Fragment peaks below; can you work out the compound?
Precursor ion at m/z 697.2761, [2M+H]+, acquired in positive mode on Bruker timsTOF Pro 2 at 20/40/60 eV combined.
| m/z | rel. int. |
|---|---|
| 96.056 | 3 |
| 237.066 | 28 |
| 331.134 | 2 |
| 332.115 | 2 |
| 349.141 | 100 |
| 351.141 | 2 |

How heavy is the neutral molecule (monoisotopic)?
348.1335
Elemental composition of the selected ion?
C36H33N12O4+
Q: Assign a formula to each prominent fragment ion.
349.141 C18H17N6O2+, 237.066 C14H9N2O2+
What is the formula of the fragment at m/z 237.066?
C14H9N2O2+
Suggest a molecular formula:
C18H16N6O2
Rings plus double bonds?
14
Identify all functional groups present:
amide; benzene ring; furan; pyrazole
Output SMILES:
Cn1cnnc1CNC(=O)c1cc(-c2ccco2)nn1-c1ccccc1
